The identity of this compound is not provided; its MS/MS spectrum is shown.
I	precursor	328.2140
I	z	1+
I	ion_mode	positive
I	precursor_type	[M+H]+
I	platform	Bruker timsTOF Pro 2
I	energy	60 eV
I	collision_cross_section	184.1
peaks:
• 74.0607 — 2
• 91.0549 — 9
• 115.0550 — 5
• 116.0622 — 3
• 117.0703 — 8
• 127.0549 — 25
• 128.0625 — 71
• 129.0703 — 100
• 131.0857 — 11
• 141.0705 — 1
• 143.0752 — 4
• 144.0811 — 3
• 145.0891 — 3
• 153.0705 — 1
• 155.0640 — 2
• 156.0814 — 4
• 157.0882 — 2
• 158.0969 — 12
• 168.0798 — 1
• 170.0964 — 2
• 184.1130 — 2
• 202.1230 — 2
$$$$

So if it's [M+H]+, the molecule itself is 328.2140 - 1.0073 = 327.2067 Da.
The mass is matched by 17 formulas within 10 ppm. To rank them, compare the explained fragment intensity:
C18H25N5O +2.5 ppm, 97%
C15H26FN5O2 -1.0 ppm, 42%
C16H30N3O2P -2.6 ppm, 39%
C15H29N5OS -7.8 ppm, 14%
Fragments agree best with C18H25N5O, which has 9 rings plus double bonds and a +2.5 ppm error.
With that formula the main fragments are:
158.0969 C11H12N+, loss of C7H14N4O
131.0857 C10H11+, loss of C8H15N5O
129.0703 C10H9+, loss of C8H17N5O
128.0625 C10H8+, loss of C8H18N5O
127.0549 C10H7+, loss of C8H19N5O
Our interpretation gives 4'-[(1-tert-butyl-1H-1,2,3,4-tetrazol-5-yl)methyl]-2,3-dihydrospiro[indene-1,2'-morpholine] (C18H25N5O): CC(C)(C)n1nnnc1CN1CCOC2(CCc3ccccc32)C1
